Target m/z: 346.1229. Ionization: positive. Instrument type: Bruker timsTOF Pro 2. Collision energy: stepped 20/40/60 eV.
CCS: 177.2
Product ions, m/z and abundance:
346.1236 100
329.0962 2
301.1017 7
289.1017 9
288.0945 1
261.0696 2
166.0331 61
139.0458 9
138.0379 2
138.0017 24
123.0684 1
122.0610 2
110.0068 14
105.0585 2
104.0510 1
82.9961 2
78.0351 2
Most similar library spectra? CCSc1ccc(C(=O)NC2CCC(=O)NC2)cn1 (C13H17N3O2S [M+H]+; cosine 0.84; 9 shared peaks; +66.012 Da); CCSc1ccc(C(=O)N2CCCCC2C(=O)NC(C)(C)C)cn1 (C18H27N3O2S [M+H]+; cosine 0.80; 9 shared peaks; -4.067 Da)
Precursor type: [M+H]+
Based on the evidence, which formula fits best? C17H19N3O3S
Please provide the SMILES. c1c(OCC(N)=O)ccc(NC(=O)c2ccc(SCC)nc2)c1C
